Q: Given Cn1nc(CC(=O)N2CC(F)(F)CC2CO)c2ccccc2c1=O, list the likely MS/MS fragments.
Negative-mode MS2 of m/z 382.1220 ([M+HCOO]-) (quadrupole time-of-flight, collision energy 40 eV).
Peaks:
high, above 30% of base peak	173.072 [C10H9N2O-],199.052 [C11H7N2O2-]
mid, 5-30%	102.034,158.049,266.093 [C15H12N3O2-],286.100
low, below 5%	184.028 [C10H4N2O2-],316.111
